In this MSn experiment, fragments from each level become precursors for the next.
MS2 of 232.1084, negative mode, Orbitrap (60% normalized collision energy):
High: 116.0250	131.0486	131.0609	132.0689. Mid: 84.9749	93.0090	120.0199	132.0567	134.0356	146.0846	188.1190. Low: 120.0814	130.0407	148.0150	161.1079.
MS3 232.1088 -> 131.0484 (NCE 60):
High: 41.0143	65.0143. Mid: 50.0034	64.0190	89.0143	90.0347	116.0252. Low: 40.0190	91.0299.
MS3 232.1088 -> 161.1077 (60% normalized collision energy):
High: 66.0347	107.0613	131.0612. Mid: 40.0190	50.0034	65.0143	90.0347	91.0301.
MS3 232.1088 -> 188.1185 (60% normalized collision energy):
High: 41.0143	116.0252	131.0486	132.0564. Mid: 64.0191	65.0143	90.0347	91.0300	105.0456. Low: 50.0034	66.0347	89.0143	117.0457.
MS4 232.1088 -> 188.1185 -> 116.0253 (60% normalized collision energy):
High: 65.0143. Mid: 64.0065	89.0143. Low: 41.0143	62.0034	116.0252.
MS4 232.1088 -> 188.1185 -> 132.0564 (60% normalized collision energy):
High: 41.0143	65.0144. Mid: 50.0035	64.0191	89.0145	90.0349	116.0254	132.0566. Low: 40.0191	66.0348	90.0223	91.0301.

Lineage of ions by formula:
C12H14N3O2- -(C5H9O2)-> C7H5N3-
C12H14N3O2- -(CO2)-> C11H14N3- -(C5H12)-> C6H2N3-
C12H14N3O2- -(CO2)-> C11H14N3- -(C4H8)-> C7H6N3-
Q: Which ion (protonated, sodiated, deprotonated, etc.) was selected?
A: [M-H]-
Q: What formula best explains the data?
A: C12H15N3O2
Q: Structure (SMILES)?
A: CCC(C)n1ncc2c(C(=O)O)cc(C)nc21
